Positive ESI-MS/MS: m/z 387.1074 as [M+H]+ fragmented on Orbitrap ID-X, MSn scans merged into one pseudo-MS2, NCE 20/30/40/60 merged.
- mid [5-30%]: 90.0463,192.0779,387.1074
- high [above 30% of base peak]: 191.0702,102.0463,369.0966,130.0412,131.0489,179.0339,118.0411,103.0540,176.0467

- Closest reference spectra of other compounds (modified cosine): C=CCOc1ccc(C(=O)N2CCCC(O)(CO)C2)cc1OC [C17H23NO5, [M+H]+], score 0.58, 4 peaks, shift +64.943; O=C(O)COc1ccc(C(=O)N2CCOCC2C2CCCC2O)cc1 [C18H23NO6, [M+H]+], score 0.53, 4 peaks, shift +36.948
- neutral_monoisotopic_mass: 386.1002
- Which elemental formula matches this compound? C20H18O8
- Assign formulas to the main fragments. 369.0966 C20H17O7+; 191.0702 C11H11O3+; 131.0489 C9H7O+; 130.0412 C9H6O+; 102.0463 C8H6+
- What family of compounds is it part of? Lignans, neolignans and related compounds / Coumarinolignans
- Predicted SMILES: O1c2cc3oc(=O)ccc3cc2OC(CO)C1c1cc(OC)c(O)c(OC)c1
- Identify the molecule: Moluccanin
- Reported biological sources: Aleurites moluccanus
